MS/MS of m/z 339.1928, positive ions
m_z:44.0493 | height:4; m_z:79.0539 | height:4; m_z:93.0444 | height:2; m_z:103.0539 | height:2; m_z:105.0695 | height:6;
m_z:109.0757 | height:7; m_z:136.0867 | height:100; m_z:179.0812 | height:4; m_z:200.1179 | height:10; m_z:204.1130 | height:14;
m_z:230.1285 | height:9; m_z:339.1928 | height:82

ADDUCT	[M+H]+
CANDIDATE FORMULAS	C18H22N6O (0.0 ppm), C15H23FN6O2 (-3.3 ppm), C13H22F4N6 (+3.9 ppm), C17H35ClS2 (-4.0 ppm), C17H26N2O5 (+4.0 ppm); 20 CHNOPSFCl formulas within 5 ppm
FORMULA	C18H22N6O
SMILES	Cc1cncnc1N1CCN(C(=O)c2cc3c(nn2)CCCC3)CC1
NAME	3-(4-(5-Methylpyrimidin-4-yl)piperazine-1-carbonyl)-5,6,7,8-tetrahydrocinnoline
INSTRUMENT	Orbitrap ID-X
COLLISION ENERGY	stepped or merged NCE 20/45/60
